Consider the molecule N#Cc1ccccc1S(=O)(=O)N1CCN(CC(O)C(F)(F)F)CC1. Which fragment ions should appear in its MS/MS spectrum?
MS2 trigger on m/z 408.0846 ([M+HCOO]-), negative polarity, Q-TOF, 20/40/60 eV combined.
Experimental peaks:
+ [up to 5%] | 292.0776, 117.0441, 141.0401
++ [5 to 30%] | 264.0795, 102.0351 [C7H4N-], 118.0283
+++ [over 30%] | 362.0793 [C14H15F3N3O3S-], 408.0843
CCS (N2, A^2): 180.0
